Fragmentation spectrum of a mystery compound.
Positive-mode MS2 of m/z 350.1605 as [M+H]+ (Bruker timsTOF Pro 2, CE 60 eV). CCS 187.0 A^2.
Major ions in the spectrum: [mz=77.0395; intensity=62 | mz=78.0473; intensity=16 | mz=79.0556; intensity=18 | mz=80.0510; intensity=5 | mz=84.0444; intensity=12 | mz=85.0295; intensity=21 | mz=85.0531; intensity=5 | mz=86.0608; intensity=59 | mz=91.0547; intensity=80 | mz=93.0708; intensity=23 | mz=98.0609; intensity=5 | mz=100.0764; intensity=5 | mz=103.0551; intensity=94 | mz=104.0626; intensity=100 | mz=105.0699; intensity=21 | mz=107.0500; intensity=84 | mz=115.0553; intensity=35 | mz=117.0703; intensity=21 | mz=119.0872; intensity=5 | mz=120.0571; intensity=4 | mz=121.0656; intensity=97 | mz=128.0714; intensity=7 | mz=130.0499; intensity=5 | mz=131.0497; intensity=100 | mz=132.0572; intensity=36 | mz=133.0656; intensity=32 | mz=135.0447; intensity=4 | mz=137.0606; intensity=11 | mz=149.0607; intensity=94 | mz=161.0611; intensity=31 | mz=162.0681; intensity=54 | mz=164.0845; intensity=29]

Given [M+H]+, one obtains M = 350.1605 - 1.0073 = 349.1532 Da.
54 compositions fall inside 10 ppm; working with C18H23NO6 (+2.0 ppm; RDBE 8).
Consistent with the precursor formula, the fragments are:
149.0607 C9H9O2+, loss of C9H15NO4
131.0497 C9H7O+, loss of C9H17NO5
121.0656 C8H9O+, loss of C10H15NO5
104.0626 C8H8+, loss of C10H16NO6
103.0551 C8H7+, loss of C10H17NO6
Taken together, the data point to C(=CC)c1ccc(OCC(=O)N2CCOC(CC(=O)O)C2)c(OC)c1 (C18H23NO6).
